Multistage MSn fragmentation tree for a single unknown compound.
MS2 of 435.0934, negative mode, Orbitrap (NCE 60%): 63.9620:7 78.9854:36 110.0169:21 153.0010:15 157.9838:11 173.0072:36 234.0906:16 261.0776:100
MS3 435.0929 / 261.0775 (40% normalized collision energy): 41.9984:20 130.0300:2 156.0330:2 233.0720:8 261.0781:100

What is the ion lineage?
C22H16FN4O3S-, minus C7H7FO2S gives C15H9N4O-
- In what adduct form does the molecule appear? [M-H]-
- MolecularFormula: C22H17FN4O3S
- Inferred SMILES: c1(C(=O)Nc2ccc(-c3nc(-c4ccccc4)n[nH]3)cc2)cc(S(C)(=O)=O)ccc1F
